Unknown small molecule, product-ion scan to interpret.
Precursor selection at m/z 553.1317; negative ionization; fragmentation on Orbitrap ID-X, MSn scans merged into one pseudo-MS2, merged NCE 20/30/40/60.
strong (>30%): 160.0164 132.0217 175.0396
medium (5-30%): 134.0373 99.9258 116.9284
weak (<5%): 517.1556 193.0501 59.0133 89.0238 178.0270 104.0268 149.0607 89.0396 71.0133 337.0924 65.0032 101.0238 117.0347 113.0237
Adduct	[M+Cl]-
Formula	C22H30O14
Class	Hydroxycinnamic acids and derivatives
Smiles	COc1cc(C=CC(=O)OC2C(O)C(CO)OC2(CO)OC2OC(CO)C(O)C(O)C2O)ccc1O
Name	Sibiricose A5
